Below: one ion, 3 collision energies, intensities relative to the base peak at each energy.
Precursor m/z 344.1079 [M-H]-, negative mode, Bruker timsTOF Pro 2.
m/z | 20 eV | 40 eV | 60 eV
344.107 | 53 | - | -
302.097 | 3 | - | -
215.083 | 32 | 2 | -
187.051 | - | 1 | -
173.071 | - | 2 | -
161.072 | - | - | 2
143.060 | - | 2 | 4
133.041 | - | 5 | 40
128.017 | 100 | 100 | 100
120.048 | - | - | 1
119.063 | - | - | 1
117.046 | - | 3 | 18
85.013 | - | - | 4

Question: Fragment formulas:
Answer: 215.083 C12H11N2O2-, 133.041 C7H5N2O-, 128.017 C5H6NOS-, 117.046 C7H5N2-
Question: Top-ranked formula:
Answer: C17H19N3O3S
Question: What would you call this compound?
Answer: 5-[3-(4,5-dimethyl-2-oxo-2,3-dihydro-1,3-thiazol-3-yl)propanoyl]-2,3,4,5-tetrahydro-1H-1,5-benzodiazepin-2-one
Question: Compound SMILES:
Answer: Cc1sc(=O)n(CCC(=O)N2CCC(=O)Nc3ccccc32)c1C
